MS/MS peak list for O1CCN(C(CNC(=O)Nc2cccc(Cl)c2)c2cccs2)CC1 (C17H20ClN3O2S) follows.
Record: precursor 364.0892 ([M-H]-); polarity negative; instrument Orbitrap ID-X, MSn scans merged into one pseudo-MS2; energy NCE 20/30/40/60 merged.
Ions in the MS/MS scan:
**30-100%** 126.011 [C6H5ClN-], 41.998 [CNO-]
**5-30%** 169.017
**0-5%** 364.088 [C17H19ClN3O2S-]
